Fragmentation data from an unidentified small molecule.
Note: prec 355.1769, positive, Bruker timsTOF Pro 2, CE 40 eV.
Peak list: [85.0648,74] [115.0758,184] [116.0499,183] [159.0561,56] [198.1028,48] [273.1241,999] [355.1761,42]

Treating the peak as [M+H]+ leaves a neutral of 355.1769 - 1.0073 = 354.1696 Da.
A 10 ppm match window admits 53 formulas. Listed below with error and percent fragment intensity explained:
C12H22N10OS -0.7 ppm, 100%
C19H22N4O3 +1.2 ppm, 100%
C14H23ClN8O +3.6 ppm, 97%
C13H23N8O2P +4.1 ppm, 100%
C12H19FN10O2 +5.6 ppm, 100%
Equal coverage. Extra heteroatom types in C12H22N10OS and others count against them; C19H22N4O3 stands (+1.2 ppm, RDBE 11).
Identify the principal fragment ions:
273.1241 C15H17N2O3+, loss of C4H6N2
159.0561 C9H7N2O+, loss of C10H16N2O2
115.0758 C6H11O2+, loss of C13H12N4O
85.0648 C5H9O+, loss of C14H14N4O2
Structural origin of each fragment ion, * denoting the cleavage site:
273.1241 *Cc1cccc(-c2noc(C3(OC)CCOCC3)n2)c1
159.0561 *Cc1cccc(-c2noc(*)n2)c1
115.0758 *C1(OC)CCOCC1
85.0648 *C1(*)CCOCC1
What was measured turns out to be COC1(c2nc(-c3cccc(Cn4ccnc4C)c3)no2)CCOCC1, i.e. C19H22N4O3.
